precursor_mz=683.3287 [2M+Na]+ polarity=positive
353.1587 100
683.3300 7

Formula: C17H22N4O3
Fragments: 353.1587 C17H22N4NaO3+
Rdbe: 9
Instrument: Bruker timsTOF Pro 2
Collision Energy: 20 eV
Ccs: 257.4
